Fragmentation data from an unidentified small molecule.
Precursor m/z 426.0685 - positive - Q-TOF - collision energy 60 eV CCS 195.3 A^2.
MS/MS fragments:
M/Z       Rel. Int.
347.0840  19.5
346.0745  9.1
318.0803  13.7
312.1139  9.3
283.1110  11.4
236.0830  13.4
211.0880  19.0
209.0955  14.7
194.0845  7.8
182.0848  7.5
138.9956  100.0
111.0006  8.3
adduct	[M+H]+
formula	C21H16ClN3O3S
smiles	CS(=O)(=O)c1ccc(Cl)c(C(=O)Nc2ccc(-c3nc4ccccc4[nH]3)cc2)c1
name	N-[4-(1H-1,3-benzodiazol-2-yl)phenyl]-2-chloro-5-methanesulfonylbenzamide
